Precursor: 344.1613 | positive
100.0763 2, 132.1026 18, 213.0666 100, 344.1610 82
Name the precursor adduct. [M+H]+. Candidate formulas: C18H21N3O4 (+2.4 ppm), C17H26ClNO4 (-3.0 ppm), C9H26N7O3PS (-4.4 ppm); 50 CHNOPSFCl formulas within 10 ppm. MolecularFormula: C18H21N3O4. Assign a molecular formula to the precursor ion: C18H22N3O4+. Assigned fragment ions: 213.0666 C12H9N2O2+; 132.1026 C6H14NO2+. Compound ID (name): 3-(methoxymethyl)-N-(2-phenoxypyridin-4-yl)morpholine-4-carboxamide. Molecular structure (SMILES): c1c(NC(=O)N2CCOCC2COC)ccnc1Oc1ccccc1. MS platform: Bruker timsTOF Pro 2. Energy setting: 20 eV. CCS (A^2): 182.7.
